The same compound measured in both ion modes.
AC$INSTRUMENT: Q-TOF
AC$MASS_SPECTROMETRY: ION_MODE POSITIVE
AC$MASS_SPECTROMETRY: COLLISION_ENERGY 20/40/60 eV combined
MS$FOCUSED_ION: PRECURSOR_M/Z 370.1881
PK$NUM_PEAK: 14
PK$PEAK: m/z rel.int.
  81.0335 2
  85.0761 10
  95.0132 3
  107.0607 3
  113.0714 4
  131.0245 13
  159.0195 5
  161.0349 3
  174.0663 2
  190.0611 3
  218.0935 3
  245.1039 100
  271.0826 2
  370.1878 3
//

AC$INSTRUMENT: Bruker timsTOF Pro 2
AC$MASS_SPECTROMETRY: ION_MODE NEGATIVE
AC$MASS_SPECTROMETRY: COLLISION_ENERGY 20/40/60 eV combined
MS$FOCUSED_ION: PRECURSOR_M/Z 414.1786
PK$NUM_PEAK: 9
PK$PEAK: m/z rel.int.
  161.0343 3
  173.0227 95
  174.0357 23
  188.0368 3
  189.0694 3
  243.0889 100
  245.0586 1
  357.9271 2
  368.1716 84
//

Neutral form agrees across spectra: 369.1808 from 370.1881 as [M+H]+, 369.1804 from 414.1786 as [M+HCOO]-.
{"formula": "C19H23N5O3", "fragments": "from the [M+HCOO]- precursor, 368.1716 C19H22N5O3-; 243.0889 C12H11N4O2-", "smiles": "O=C(NC1CCCC1C)N1CCN(c2oc(-c3ccco3)nc2C#N)CC1"}
